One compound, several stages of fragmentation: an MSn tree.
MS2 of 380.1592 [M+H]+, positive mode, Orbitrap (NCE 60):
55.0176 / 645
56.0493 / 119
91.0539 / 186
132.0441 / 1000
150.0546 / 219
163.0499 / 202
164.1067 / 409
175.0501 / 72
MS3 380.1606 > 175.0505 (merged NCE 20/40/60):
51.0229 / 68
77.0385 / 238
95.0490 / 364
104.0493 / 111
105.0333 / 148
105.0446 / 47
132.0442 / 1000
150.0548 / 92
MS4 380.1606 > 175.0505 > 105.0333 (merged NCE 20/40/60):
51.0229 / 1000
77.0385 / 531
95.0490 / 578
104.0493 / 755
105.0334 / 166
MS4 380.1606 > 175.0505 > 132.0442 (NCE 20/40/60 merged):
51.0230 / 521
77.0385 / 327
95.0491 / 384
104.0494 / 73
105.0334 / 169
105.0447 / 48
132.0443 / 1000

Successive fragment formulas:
C21H22N3O4+ -(C12H15NO2)-> C9H7N2O2+ -(C2H2N2O)-> C7H5O+
C21H22N3O4+ -(C12H15NO2)-> C9H7N2O2+ -(CHNO)-> C8H6NO+
{"formula": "C21H21N3O4", "smiles": "COc1cccc(C2(NC(=O)CCn3c(=O)[nH]c(=O)c4ccccc43)CC2)c1"}
